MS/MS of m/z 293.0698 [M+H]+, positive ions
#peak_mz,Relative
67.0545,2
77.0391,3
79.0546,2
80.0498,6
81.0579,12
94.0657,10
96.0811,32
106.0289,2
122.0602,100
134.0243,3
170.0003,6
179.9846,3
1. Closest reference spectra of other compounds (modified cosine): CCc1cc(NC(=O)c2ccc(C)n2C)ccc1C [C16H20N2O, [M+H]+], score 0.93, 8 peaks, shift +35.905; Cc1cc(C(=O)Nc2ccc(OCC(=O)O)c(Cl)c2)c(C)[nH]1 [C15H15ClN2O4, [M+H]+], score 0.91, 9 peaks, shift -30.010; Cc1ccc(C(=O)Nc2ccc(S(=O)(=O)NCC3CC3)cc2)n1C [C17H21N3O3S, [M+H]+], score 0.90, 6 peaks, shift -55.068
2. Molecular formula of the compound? C14H13ClN2O3
3. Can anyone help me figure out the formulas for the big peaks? 122.0602 C7H8NO+; 96.0811 C6H10N+; 94.0657 C6H8N+; 81.0579 C5H7N+; 80.0498 C5H6N+
4. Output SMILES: C(=O)(Nc1ccc(Cl)c(C(=O)O)c1)c1ccc(C)n1C
5. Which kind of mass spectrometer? Bruker timsTOF Pro 2
6. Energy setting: 40 eV
7. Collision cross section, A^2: 228.2
